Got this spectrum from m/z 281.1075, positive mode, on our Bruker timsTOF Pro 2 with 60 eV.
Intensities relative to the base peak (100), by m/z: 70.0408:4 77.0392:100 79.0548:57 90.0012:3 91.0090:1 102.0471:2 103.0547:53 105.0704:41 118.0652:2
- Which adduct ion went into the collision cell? [M+H]+
- Give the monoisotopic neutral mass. 280.0994
- Which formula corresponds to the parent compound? C12H16N4O2S
- SMILES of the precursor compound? n1(CCNS(=O)(=O)c2ccccc2CC)cnnc1
